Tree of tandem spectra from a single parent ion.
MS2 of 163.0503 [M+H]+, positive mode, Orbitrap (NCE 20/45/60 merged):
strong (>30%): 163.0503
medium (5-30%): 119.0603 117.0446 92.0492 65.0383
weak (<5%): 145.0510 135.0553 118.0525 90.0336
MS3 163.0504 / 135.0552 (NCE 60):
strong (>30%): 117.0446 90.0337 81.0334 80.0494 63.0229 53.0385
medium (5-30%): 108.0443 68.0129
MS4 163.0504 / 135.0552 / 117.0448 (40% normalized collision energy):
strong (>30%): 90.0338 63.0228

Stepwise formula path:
C8H7N2O2+, minus CO gives C7H7N2O+, minus H2O gives C7H5N2+
FORMULA	C8H6N2O2
SMILES	O=C(O)c1ccc2nc[nH]c2c1
